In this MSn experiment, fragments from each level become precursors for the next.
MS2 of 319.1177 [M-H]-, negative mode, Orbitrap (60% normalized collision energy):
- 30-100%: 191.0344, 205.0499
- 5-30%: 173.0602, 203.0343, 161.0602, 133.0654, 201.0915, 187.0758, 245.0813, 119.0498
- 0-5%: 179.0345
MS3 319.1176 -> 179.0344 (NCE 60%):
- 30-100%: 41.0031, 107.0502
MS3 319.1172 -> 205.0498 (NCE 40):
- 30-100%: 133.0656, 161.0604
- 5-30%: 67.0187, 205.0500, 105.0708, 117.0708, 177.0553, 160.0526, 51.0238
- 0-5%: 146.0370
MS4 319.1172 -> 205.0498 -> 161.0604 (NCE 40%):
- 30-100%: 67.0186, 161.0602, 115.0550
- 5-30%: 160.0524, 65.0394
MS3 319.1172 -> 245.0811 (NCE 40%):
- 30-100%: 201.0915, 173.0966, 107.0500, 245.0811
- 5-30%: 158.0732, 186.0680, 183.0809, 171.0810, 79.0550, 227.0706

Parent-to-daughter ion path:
C17H19O6- -(C8H12O2)-> C9H7O4-
C17H19O6- -(C6H10O2)-> C11H9O4- -(CO2)-> C10H9O2-
C17H19O6- -(C3H6O2)-> C14H13O4-
Question: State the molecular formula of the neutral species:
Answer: C17H20O6
Question: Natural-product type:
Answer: Polyketides; Cyclic polyketides
Question: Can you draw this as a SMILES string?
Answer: O1Cc2c(C)c(OC)c(CC=C(C)CCC(=O)O)c(O)c2C1=O
Question: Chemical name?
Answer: mycophenolic acid
Question: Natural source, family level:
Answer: Trichocomaceae
